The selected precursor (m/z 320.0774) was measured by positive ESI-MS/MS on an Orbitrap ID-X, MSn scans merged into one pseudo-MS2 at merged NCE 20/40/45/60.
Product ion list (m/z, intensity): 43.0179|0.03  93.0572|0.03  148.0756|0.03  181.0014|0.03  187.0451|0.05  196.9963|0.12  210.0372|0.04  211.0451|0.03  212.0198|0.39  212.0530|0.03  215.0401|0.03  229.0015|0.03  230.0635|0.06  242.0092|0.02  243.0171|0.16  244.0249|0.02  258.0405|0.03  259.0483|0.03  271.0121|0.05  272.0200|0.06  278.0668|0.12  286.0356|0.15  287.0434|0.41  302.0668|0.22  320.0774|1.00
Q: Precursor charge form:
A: [M+H]+
Q: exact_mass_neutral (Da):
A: 319.0701
Q: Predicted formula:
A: C16H17NO2S2
Q: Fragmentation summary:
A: 302.0668 C16H16NOS2+; 287.0434 C15H13NOS2+; 286.0356 C15H12NOS2+; 243.0171 C13H9NS2+; 212.0198 C9H10NOS2+
Q: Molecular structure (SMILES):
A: COc1ccc(-n2c(C)cc(SC)c(C(C)=O)c2=S)cc1
